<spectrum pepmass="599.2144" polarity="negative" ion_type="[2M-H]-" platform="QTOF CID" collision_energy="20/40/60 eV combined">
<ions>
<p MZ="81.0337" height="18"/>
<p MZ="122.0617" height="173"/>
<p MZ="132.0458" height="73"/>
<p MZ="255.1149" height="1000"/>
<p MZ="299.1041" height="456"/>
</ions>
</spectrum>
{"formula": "C16H16N2O4", "precursor_ion": "C32H31N4O8-", "smiles": "C(=O)(Nc1cccc(CC(=O)O)c1)c1oc(C2CC2)nc1C"}
